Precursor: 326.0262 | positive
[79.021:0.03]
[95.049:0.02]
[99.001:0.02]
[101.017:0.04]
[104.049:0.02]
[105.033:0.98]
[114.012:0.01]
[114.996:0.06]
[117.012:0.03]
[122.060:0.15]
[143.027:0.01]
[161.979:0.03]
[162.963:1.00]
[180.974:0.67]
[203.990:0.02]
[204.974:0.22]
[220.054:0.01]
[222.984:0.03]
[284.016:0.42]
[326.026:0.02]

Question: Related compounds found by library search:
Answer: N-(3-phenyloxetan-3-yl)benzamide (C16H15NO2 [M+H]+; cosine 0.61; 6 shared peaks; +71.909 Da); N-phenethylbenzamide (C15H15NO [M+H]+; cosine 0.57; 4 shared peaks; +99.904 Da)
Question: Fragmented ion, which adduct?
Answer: [M+H]+
Question: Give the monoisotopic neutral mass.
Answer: 325.0191
Question: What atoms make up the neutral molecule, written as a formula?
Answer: C12H11N3O4S2
Question: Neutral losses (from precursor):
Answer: C2H2O (ketene) to 284.016
Question: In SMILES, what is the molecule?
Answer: CC(=O)Nc1ncc(S(=O)(=O)NC(=O)c2ccccc2)s1
Question: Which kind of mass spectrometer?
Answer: Orbitrap ID-X
Question: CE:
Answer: 30% (normalized)
